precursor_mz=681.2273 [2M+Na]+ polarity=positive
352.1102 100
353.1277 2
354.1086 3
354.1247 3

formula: C17H19N3O2S
rdbe: 10
instrument: Bruker timsTOF Pro 2
collision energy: stepped 20/40/60 eV
ccs: 257.5
